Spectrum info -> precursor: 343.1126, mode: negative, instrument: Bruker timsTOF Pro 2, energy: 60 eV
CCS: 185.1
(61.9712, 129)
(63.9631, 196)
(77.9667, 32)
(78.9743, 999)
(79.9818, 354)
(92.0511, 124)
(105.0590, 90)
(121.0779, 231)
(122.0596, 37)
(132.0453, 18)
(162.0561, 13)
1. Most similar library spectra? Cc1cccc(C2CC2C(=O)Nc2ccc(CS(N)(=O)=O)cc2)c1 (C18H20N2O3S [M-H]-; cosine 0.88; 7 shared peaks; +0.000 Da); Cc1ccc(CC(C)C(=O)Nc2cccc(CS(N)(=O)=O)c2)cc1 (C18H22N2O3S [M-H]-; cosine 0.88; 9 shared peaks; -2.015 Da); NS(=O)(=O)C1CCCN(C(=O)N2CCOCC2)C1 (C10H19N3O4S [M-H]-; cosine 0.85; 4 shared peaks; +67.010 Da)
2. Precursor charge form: [M-H]-
3. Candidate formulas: C18H20N2O3S (+1.2 ppm), C10H16N8O6 (+1.7 ppm), C16H22F2N2S2 (+1.8 ppm), C17H22ClFO4 (+2.4 ppm); 81 CHNOPSFCl formulas within 10 ppm
4. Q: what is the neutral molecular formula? C18H20N2O3S
5. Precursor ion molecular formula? C18H19N2O3S-
6. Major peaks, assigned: 92.0511 C6H6N-; 79.9818 H2NO2S-; 78.9743 HNO2S-; 63.9631 O2S-; 61.9712 NOS-
7. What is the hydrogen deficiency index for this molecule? 10
8. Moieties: amide, sulfonamide, benzene ring
9. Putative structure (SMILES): NS(=O)(=O)Cc1cccc(NC(=O)CC2CCc3ccccc32)c1
